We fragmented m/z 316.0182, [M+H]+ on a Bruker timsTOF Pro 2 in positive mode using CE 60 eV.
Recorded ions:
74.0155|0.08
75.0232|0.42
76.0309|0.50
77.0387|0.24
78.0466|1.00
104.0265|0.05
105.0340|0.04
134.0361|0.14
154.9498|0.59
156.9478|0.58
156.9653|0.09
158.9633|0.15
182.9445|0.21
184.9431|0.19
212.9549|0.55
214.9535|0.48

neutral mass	315.0106
precursor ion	C12H15BrNO4+
fragments	212.9549 C8H6BrO2+; 154.9498 C6H4Br+; 78.0466 C6H6+
diagnostic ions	77.0387 = phenyl
formula	C12H14BrNO4
smiles	CC(C(=O)O)N(C)Cc1cc2c(cc1Br)OCO2
